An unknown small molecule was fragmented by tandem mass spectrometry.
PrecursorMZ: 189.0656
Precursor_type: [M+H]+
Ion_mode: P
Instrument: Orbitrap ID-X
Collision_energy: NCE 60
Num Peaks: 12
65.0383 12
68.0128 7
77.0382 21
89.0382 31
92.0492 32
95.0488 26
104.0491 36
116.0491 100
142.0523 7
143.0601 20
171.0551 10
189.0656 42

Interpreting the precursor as [M+H]+ gives M = 189.0656 - 1.0073, i.e. 188.0583 Da.
3 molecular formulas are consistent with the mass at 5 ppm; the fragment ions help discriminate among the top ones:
C10H8N2O2 -1.4 ppm, 100%
C7H12ClF3 +1.9 ppm, 0%
C5H9ClN6 +3.2 ppm, 4%
Peak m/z 77.0382 is consistent with C6H5+, a subformula of C10H8N2O2 but not of C5H9ClN6.
Since C10H8N2O2 explains more fragment intensity than any rival, it was chosen (-1.4 ppm, RDBE 8).
Candidate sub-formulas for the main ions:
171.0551 C10H7N2O+, loss of water (H2O)
143.0601 C9H7N2+, loss of formic acid (or H2O + CO) (CH2O2)
142.0523 C9H6N2+, loss of CH3O2
77.0382 C6H5+, loss of C4H4N2O2; phenyl
Correct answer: O=C(O)c1cn(-c2ccccc2)cn1 with formula C10H8N2O2
